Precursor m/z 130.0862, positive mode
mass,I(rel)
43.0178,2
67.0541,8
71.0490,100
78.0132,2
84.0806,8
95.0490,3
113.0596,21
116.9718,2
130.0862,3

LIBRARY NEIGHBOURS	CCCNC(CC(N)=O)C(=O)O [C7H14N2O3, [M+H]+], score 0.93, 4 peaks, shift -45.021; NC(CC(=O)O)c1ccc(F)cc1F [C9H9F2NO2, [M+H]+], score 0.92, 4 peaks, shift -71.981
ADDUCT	[M+H]+
CANDIDATE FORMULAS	C6H11NO2 (-0.4 ppm)
FORMULA	C6H11NO2
FRAGMENTS	113.0596 C6H9O2+, 84.0806 C5H10N+, 71.0490 C4H7O+, 67.0541 C5H7+
NEUTRAL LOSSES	H3N (ammonia) to 113.0596; CH2O2 (formic acid (or H2O + CO)) to 84.0806
CLASS	Organic acids and derivatives > Carboxylic acids and derivatives > Amino acids, peptides, and analogues
GROUPS	carboxylic acid; primary amine
NAME	vigabatrin
SMILES	C=CC(N)CCC(=O)O
INSTRUMENT	Orbitrap ID-X
COLLISION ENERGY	NCE 20%
